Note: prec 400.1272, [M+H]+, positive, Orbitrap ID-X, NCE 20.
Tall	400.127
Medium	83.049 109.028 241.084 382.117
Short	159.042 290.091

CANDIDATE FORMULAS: C10H21F4N5O5S (-0.1 ppm), C16H14FN9O3 (-1.1 ppm), C21H16F3N3O2 (+1.2 ppm), C19H27ClNO2PS (+2.7 ppm), C10H24F2N3O9P (-4.8 ppm); 77 CHNOPSFCl formulas within 5 ppm
FORMULA: C21H16F3N3O2
FRAGMENTS: 382.117 C21H15F3N3O+, 109.028 C6H5O2+, 83.049 C5H7O+
NEUTRAL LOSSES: H2O (water) to 382.117
SMILES: Cc1occc1C(=O)Nc1nn(Cc2ccc(C(F)(F)F)cc2)c2ccccc12
NAME: NP-G2-044
